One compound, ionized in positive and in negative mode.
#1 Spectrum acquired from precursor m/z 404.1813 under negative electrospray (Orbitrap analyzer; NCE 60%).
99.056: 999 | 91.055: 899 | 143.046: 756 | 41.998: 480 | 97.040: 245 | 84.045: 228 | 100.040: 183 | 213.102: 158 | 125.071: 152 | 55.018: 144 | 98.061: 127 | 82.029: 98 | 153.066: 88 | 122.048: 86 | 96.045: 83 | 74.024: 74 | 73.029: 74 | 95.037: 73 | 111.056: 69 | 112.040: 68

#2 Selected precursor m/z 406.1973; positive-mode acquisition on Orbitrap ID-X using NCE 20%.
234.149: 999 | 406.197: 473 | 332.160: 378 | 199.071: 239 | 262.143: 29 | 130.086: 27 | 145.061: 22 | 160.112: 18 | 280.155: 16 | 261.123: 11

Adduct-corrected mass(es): 405.1886 from 404.1813 as [M-H]-, 405.1900 from 406.1973 as [M+H]+.
- Anyone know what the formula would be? C20H27N3O6
- Which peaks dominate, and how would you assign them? from the [M+H]+ precursor, 332.160 C17H22N3O4+, 234.149 C14H20NO2+, 199.071 C8H11N2O4+
- Structure, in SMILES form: CCOC(=O)C(CCc1ccccc1)NC(C)C(=O)N1C(=O)N(C)CC1C(=O)O
- Record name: imidapril
